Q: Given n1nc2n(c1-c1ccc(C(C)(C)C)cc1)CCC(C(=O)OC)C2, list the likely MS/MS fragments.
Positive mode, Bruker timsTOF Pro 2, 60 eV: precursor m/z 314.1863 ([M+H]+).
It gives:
intense (30-100%): 238.135 [C15H16N3+] 298.155 [C17H20N3O2+]
moderate (5-30%): 144.082 160.113 197.096 198.103 [C12H12N3+] 212.119 [C13H14N3+] 224.119 [C14H14N3+] 254.166 [C16H20N3+] 257.117 [C14H15N3O2+] 284.140 [C16H18N3O2+]
faint (0-5%): 95.061 130.066 196.089 [C12H10N3+] 222.103 [C14H12N3+] 236.119 [C15H14N3+]
CCS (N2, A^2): 182.7
